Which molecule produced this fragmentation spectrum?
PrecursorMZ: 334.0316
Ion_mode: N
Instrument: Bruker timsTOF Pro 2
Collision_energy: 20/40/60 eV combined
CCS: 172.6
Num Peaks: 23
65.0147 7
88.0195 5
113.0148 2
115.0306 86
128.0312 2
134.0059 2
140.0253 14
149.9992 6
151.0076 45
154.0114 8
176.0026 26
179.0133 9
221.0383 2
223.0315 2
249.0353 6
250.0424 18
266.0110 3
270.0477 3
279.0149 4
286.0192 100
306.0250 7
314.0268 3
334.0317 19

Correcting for [M-H]-, the parent compound comes out at 334.0316 + 1.0073 = 335.0389 Da.
Mass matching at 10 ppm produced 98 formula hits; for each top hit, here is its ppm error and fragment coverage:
C9H5F4N7O3 -0.4 ppm, 98%
C11H11F2N3O5S +0.4 ppm, 98%
C14H8ClF2N5O +1.0 ppm, 98%
C10H9F3N5O3P -1.9 ppm, 98%
C11H9ClF3N5O2 -2.4 ppm, 98%
Fragment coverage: C14H8ClF2N5O equals C9H5F4N7O3. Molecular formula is C14H8ClF2N5O (+1.0 ppm, RDBE 12).
Going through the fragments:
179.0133 C7H4ClN4-, loss of C7H3F2NO
154.0114 C7H2F2NO-, loss of C7H5ClN4
88.0195 C6H2N-, loss of C8H5ClF2N4O
The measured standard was 2-chloro-N-(2,4-difluorophenyl)-4-(1H-1,2,3,4-tetrazol-1-yl)benzamide (C14H8ClF2N5O), SMILES O=C(Nc1ccc(F)cc1F)c1ccc(-n2cnnn2)cc1Cl.
